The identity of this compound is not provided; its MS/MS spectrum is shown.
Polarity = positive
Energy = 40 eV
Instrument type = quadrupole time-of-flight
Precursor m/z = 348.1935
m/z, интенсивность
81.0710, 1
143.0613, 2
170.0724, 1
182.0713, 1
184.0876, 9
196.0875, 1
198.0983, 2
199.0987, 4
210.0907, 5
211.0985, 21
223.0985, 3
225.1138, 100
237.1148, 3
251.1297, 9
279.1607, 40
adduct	[M+H]+
formula	C19H21N7
smiles	Cc1cc2nc(N3CCCC(Cn4cncn4)C3)c3ccccc3n2n1
name	1-{2-methylpyrazolo[1,5-a]quinazolin-5-yl}-3-[(1H-1,2,4-triazol-1-yl)methyl]piperidine
